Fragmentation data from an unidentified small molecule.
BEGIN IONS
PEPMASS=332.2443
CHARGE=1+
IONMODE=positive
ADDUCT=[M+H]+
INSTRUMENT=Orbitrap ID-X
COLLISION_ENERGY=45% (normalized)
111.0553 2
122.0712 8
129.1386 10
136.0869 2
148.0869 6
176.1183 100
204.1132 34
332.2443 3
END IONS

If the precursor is [M+H]+, then M = 332.2443 - 1.0073 = 331.2370 Da.
My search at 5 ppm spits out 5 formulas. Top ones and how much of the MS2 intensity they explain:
C18H29N5O -0.6 ppm, 100%
C18H37NS2 +0.8 ppm, 0%
C13H29F4N5 +3.4 ppm, 6%
C15H30FN5O2 -4.0 ppm, 7%
Highest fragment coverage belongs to C18H29N5O, which deviates by -0.6 ppm and has RDBE 7.
Product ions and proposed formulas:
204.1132 C11H14N3O+, loss of C7H16N2
176.1183 C10H14N3+, loss of C8H16N2O
148.0869 C8H10N3+, loss of C10H20N2O
129.1386 C7H17N2+, loss of C11H13N3O
122.0712 C6H8N3+, loss of C12H22N2O
Likely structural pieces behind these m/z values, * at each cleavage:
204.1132 *C(=O)C1CCCN(c2nccc(C)n2)C1
176.1183 *C1CCCN(c2nccc(C)n2)C1
129.1386 *N1CCN(CCC)CC1
Hit: 4-METHYL-2-[3-(4-PROPYLPIPERAZINE-1-CARBONYL)PIPERIDIN-1-YL]PYRIMIDINE, C18H29N5O, CCCN1CCN(C(=O)C2CCCN(c3nccc(C)n3)C2)CC1
